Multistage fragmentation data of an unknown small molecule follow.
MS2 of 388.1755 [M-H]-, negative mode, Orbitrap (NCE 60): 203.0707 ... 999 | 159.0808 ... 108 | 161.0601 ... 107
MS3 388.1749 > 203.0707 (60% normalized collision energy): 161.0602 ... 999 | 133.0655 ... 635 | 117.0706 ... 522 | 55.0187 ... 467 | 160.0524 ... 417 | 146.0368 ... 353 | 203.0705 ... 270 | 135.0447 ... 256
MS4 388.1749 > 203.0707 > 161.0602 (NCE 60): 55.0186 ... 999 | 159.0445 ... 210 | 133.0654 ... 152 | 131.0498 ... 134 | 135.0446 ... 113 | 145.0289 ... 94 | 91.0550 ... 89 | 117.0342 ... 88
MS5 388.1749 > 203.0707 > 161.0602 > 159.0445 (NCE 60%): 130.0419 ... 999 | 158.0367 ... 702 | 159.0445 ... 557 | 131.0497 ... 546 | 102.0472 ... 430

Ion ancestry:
C21H26NO6- -(C9H15NO3)-> C12H11O3- -(C2H2O)-> C10H9O2- -(H2)-> C10H7O2-
{"formula": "C21H27NO6", "class": "Organic acids and derivatives > Carboxylic acids and derivatives", "smiles": "O=c1oc2c(C)c(OC(C)C(=O)NC(CC(C)C)C(=O)O)ccc2c(C)c1C"}
